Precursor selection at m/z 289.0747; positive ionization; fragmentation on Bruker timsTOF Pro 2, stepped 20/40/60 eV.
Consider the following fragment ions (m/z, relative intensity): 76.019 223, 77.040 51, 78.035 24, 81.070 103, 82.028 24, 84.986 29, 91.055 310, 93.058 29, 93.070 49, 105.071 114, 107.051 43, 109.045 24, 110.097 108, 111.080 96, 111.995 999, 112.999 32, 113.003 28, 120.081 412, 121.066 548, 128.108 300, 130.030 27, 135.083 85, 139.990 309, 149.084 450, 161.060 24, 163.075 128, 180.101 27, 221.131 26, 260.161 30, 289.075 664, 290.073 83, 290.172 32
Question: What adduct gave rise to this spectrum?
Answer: [M+H-CH3OH]+
Question: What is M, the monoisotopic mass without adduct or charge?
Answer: 320.0928
Question: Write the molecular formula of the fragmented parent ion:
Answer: C15H14ClN2O2+
Question: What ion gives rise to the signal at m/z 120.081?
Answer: C8H10N+
Question: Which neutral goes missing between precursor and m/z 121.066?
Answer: C7H5ClN2O
Question: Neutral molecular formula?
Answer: C16H17ClN2O3
Question: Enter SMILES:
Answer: COCc1ccc(C2CCCN2C(=O)c2cncc(Cl)c2)o1
